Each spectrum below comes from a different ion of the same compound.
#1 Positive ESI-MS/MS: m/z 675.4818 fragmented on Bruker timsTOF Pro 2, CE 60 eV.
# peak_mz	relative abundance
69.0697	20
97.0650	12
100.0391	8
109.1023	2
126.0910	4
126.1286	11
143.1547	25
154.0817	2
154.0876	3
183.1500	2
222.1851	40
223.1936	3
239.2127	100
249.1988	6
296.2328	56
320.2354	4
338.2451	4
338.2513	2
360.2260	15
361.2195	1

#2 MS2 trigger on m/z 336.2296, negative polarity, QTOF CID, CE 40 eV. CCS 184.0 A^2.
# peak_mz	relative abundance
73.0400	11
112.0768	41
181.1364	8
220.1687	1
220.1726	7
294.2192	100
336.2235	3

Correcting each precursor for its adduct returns 337.2373 from 675.4818 as [2M+H]+, 337.2369 from 336.2296 as [M-H]-.
- So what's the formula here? C18H31N3O3
- Main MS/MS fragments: from the [2M+H]+ precursor, 296.2328 C16H30N3O2+; 239.2127 C14H27N2O+; 222.1851 C14H24NO+; 143.1547 C8H19N2+; 69.0697 C5H9+
- Exam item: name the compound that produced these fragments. 1-methyl-N-{[(1r,4r)-4-[(2-acetamidoacetamido)methyl]cyclohexyl]methyl}cyclobutane-1-carboxamide
- Predicted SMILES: CC(=O)NCC(=O)NCC1CCC(CNC(=O)C2(C)CCC2)CC1
